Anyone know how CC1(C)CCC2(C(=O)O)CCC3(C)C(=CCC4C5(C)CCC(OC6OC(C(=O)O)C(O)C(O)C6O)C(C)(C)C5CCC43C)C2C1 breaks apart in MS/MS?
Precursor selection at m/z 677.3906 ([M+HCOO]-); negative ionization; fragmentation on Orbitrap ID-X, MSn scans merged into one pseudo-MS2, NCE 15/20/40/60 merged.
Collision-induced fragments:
[85.029 | 100; 75.008 | 92; 631.384 | 50; 113.024 | 40; 57.034 | 23; 95.013 | 13; 455.350 | 11; 71.013 | 11; 72.993 | 9; 59.013 | 9; 99.008 | 7]
